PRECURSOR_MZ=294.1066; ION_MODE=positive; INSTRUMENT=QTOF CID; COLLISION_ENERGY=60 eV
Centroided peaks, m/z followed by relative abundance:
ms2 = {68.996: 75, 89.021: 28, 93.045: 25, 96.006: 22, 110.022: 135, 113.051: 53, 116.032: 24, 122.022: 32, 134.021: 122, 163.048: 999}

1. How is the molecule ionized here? [M+H]+
2. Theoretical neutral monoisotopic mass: 293.0987
3. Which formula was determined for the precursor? C11H15F3N3O3+
4. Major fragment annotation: 163.048 C6H6F3N2+; 134.021 C5H3F3N+; 113.051 C5H6FN2+; 68.996 CF3+
5. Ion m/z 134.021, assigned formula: C5H3F3N+
6. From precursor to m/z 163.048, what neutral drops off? C5H9NO3
7. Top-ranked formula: C11H14F3N3O3
8. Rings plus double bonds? 5
9. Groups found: carboxylic acid; amide; pyrazole; trifluoromethyl
10. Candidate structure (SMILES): CC(C(=O)O)C(=O)N(C)Cc1cn(C)nc1C(F)(F)F
